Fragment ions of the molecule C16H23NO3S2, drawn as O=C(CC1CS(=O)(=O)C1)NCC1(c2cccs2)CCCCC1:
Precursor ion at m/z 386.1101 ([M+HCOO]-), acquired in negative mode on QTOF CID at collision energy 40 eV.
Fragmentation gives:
{"mz": 63.963, "i": 100} {"mz": 127.009, "i": 20} {"mz": 127.013, "i": 12} {"mz": 139.009, "i": 13} {"mz": 276.141, "i": 4} {"mz": 292.083, "i": 27} {"mz": 340.114, "i": 4}
Collision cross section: 188.8
